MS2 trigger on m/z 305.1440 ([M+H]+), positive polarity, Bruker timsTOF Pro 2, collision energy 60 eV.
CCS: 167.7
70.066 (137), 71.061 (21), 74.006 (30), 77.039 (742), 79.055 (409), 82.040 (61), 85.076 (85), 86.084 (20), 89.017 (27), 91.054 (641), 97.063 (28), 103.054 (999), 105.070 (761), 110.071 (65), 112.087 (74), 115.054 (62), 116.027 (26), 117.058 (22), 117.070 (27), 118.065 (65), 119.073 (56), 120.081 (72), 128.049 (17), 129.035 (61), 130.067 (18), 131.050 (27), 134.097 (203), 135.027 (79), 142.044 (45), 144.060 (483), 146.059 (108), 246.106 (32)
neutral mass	304.1358
formula	C15H20N4OS
fragments	105.070 C8H9+; 103.054 C8H7+; 77.039 C6H5+
diagnostic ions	91.054 = benzyl/tropylium; 77.039 = phenyl
smiles	CCc1nnc(SC(Cc2ccccc2)C(=O)NC)n1C
name	2-[(5-ethyl-4-methyl-4H-1,2,4-triazol-3-yl)sulfanyl]-N-methyl-3-phenylpropanamide
